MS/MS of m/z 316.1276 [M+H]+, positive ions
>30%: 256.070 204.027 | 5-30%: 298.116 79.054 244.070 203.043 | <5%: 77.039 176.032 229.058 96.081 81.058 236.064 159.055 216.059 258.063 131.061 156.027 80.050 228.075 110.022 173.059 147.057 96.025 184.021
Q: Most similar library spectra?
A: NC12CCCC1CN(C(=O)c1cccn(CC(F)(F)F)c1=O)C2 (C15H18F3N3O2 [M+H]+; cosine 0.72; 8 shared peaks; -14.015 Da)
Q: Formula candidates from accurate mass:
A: C14H16F3N3O2 (+2.7 ppm), C16H23ClFNS (-6.5 ppm), C9H14F5N7 (-8.8 ppm); 43 CHNOPSFCl formulas within 10 ppm
Q: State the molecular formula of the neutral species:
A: C14H16F3N3O2
Q: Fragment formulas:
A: 298.116 C14H15F3N3O+, 256.070 C11H9F3N3O+, 244.070 C10H9F3N3O+, 204.027 C8H5F3NO2+, 79.054 C6H7+
Q: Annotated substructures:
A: amide, primary amine, pyridine, pyrrolidine, trifluoromethyl
Q: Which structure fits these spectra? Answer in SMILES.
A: NC12CCC1CN(C(=O)c1cccn(CC(F)(F)F)c1=O)C2
Q: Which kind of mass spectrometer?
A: Bruker timsTOF Pro 2
Q: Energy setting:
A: 40 eV
Q: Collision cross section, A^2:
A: 165.4
